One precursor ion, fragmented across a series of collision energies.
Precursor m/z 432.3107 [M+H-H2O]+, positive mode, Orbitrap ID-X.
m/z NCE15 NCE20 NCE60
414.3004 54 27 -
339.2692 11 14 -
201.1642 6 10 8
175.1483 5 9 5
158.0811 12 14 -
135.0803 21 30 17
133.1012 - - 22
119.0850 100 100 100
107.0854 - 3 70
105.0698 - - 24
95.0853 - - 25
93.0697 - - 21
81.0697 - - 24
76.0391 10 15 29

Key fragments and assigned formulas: 414.3004 C26H40NO3+, 339.2692 C24H35O+, 201.1642 C15H21+, 158.0811 C7H12NO3+, 135.0803 C9H11O+, 133.1012 C10H13+, 119.0850 C9H11+, 107.0854 C8H11+. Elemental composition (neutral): C26H43NO5. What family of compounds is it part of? Steroids and steroid derivatives / Bile acids, alcohols and derivatives. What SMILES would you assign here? CC(CCC(=O)NCC(=O)O)C1CCC2C3C(O)CC4CC(O)CCC4(C)C3CCC12C. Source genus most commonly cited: Homo.
